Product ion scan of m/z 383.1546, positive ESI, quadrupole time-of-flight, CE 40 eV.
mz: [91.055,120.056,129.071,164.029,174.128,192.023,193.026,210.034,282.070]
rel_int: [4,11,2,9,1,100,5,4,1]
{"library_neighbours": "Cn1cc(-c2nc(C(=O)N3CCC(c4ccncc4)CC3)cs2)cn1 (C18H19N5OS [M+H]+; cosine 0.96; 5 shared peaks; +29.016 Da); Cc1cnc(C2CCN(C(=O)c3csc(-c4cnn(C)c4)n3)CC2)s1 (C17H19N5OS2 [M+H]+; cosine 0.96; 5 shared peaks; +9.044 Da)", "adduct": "[M+H]+", "formula": "C20H22N4O2S", "rdbe": "12", "groups": "amide; alcohol; benzene ring; piperidine; pyrazole; thiazole", "smiles": "Cn1cc(-c2nc(C(=O)N3CCCC(CO)(c4ccccc4)C3)cs2)cn1"}
